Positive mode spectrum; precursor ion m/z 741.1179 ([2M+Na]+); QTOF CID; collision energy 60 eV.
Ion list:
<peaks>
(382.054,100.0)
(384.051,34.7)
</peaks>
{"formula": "C18H12ClF2N3O", "precursor_ion": "C36H24Cl2F4N6NaO2+"}
